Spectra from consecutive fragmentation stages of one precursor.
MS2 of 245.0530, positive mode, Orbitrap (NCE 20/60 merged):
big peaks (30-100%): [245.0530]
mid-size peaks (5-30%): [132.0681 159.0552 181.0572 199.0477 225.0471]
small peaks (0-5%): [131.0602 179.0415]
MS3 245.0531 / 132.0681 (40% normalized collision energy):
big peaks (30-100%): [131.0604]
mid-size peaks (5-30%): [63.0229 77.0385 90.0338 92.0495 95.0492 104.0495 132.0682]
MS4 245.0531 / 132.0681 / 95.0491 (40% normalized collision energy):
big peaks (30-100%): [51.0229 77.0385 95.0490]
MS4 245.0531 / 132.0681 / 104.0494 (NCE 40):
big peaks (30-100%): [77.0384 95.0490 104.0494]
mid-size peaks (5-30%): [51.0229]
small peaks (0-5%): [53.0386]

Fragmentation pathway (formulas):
C10H8F3N2O2+, minus C2F3O2 gives C8H8N2+, minus CH2N gives C7H6N+
{"adduct": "[M+H]+", "formula": "C10H7F3N2O2", "smiles": "Cn1c(C(F)(F)F)nc2cc(C(=O)O)ccc21"}
